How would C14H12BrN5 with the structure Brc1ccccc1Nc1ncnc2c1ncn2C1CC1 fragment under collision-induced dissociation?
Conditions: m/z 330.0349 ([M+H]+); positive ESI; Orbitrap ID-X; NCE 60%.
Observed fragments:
209.0696 5
210.0775 23
222.0776 4
223.0977 3
224.0931 2
250.1086 100
